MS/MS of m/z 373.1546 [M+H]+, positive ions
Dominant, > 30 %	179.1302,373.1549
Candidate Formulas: C18H21ClN6O (+2.1 ppm), C12H22F6N2O4 (-2.8 ppm), C12H23ClF2N6O3 (-4.0 ppm), C19H24N4S2 (+8.3 ppm); 96 CHNOPSFCl formulas within 10 ppm
Formula: C18H21ClN6O
Smiles: Cc1nc(C2CCCN(CCc3nc(-c4ccc(Cl)cc4)no3)C2)n[nH]1
Instrument: Bruker timsTOF Pro 2
Collision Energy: 20 eV
Ccs: 184.3
